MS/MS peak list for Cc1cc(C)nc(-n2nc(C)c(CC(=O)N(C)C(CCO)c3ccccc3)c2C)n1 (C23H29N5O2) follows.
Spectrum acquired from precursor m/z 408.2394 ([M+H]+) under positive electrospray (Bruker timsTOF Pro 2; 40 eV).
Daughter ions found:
below 5%: 79.0542 [C6H7+] 174.1023 [C10H12N3+] 175.1109 [C12H15O+] 187.1224 | 5-30%: 117.0701 [C9H9+] 243.1245 [C13H15N4O+] | above 30% of base peak: 91.0544 [C7H7+] 105.0701 [C8H9+] 215.1293 [C12H15N4+] 274.1664 [C14H20N5O+]
CCS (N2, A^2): 207.1
